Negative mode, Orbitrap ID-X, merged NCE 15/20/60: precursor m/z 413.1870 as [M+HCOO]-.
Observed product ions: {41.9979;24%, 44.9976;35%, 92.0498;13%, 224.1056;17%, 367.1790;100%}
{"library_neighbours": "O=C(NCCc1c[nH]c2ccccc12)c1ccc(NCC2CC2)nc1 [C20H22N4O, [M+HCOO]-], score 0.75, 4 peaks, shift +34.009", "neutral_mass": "368.1889", "candidate_formulas": "C25H24N2O (-0.2 ppm), C20H24F4N2 (+3.4 ppm), C13H27F2N6O2P (-3.6 ppm); 27 CHNOPSFCl formulas within 5 ppm", "formula": "C25H24N2O", "class": "Benzene and substituted derivatives / Diphenylmethanes", "smiles": "O=C(CC(c1ccccc1)c1ccccc1)NCCc1c[nH]c2ccccc12"}
